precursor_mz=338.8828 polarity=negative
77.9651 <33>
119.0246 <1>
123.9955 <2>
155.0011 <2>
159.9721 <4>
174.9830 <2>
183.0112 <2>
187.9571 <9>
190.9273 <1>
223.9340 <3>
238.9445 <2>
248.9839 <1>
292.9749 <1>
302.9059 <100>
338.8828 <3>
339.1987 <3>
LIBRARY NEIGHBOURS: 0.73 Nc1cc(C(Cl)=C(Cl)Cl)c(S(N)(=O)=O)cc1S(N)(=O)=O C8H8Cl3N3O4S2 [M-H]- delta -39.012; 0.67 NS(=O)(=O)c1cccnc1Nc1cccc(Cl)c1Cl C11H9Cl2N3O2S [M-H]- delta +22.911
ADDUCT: [M+Cl]-
CANDIDATE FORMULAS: C8H2ClF4O2PS (-1.2 ppm), C12HCl2F3S (+1.9 ppm), C5H9Cl2F2O2PS2 (+2.4 ppm), C6H6Cl2N2O4S2 (-4.0 ppm), C8Cl2FN4O2P (+4.6 ppm); 10 CHNOPSFCl formulas within 5 ppm
FORMULA: C6H6Cl2N2O4S2
NEUTRAL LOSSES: ClH (hydrogen chloride) to 302.9059
SMILES: NS(=O)(=O)c1cc(Cl)c(Cl)c(S(N)(=O)=O)c1
NAME: dichlorphenamide
INSTRUMENT: Orbitrap ID-X
COLLISION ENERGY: merged NCE 15/20/60
